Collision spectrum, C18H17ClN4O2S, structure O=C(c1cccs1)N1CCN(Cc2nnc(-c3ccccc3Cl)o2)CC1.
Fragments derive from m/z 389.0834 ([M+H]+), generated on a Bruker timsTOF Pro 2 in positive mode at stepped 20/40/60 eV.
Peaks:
110.990 (886) "C5H3OS+",
154.033 (147) "C7H8NOS+",
180.048 (43) "C9H10NOS+",
209.075 (1000) "C10H13N2OS+",
389.084 (62) "C18H18ClN4O2S+"
CCS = 193.1
